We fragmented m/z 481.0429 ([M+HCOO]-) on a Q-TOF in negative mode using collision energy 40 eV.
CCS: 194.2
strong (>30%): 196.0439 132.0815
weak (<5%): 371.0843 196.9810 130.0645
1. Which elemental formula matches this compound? C19H21BrN2O3S
2. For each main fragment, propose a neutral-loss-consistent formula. 196.0439 C9H10NO2S-; 132.0815 C9H10N-; 130.0645 C9H8N-
3. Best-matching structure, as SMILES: CC(Cc1cccc(Br)c1)NC(=O)N1CCS(=O)(=O)c2ccccc2C1
